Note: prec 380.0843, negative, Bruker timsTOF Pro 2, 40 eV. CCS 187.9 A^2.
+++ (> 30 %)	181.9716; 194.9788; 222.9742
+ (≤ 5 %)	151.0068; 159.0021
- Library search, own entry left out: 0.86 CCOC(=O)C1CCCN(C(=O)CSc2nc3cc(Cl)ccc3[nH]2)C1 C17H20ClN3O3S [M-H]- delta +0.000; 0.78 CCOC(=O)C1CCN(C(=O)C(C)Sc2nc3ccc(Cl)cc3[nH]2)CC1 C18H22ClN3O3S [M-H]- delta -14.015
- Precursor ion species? [M-H]-
- Possible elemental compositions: C17H20ClN3O3S (+0.5 ppm), C17H18Cl2FN5 (-2.0 ppm), C12H14F3N5O6 (+5.1 ppm); 152 CHNOPSFCl formulas within 10 ppm
- State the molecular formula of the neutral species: C17H20ClN3O3S
- Annotated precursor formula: C17H19ClN3O3S-
- Connectivity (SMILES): CCOC(=O)C1CCN(C(=O)CSc2nc3ccc(Cl)cc3[nH]2)CC1
- Identify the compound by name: ethyl 1-{2-[(6-chloro-1H-1,3-benzodiazol-2-yl)sulfanyl]acetyl}piperidine-4-carboxylate
